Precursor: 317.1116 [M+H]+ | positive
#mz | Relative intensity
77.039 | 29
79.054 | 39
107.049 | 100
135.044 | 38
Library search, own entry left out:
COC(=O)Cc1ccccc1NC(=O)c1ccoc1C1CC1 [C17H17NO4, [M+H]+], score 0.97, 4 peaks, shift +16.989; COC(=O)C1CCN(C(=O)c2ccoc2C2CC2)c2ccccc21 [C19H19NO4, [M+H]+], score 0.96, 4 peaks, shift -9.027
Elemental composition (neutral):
C14H15F3N2O3
Connectivity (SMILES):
NC(=O)C1CN(C(=O)c2ccoc2C2CC2)CC1C(F)(F)F
Instrument:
Bruker timsTOF Pro 2
CE:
40 eV
Collision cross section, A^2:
163.9
